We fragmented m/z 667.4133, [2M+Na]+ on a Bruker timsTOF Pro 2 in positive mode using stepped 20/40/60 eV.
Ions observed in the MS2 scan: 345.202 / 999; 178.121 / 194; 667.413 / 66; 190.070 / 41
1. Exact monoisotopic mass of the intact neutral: 322.2117
2. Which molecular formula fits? C15H26N6O2
3. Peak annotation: 345.202 C15H26N6NaO2+; 190.070 C6H9N5NaO+; 178.121 C9H17NNaO+
4. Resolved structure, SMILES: O=C(NCc1nnc(N(C)C)[nH]1)N1CCCC1C1CCCC1O
